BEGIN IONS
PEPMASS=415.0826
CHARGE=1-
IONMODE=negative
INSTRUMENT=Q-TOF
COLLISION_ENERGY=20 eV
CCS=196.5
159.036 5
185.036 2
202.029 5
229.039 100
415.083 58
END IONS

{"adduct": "[M-H]-", "formula": "C20H12F4N4O2", "smiles": "O=C(Nc1ccc(-c2cnco2)cc1)c1cnn(-c2ccc(F)cc2)c1C(F)(F)F"}
